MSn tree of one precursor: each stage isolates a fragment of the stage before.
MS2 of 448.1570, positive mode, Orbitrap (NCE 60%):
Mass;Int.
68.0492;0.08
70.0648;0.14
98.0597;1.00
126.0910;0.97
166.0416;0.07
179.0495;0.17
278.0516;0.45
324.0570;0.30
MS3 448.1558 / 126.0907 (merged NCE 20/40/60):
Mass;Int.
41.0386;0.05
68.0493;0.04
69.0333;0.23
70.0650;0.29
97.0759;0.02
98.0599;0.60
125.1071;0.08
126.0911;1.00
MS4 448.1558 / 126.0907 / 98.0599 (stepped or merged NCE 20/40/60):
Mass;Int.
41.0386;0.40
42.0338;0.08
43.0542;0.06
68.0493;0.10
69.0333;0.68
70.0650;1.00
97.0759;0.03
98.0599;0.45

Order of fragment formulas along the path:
C21H27ClN5O2S+, minus C14H15ClN4OS gives C7H12NO+, minus C2H4 gives C5H8NO+
1. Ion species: [M+H]+
2. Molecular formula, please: C21H26ClN5O2S
3. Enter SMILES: C1(=O)CCCN1CCCNC(=O)c1csc(N2CCN(c3ccc(Cl)cc3)CC2)n1
